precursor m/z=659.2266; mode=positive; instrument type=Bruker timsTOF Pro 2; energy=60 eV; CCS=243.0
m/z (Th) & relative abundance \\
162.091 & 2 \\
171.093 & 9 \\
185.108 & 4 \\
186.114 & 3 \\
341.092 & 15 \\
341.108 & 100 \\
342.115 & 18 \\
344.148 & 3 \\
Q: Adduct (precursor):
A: [2M+Na]+
Q: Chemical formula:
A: C14H17F3N2O3
Q: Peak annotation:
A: 185.108 C12H13N2+
Q: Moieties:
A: amide, alcohol, pyridine, trifluoromethyl
Q: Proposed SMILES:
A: O=C(NCC1CCCC1O)c1ncccc1OCC(F)(F)F
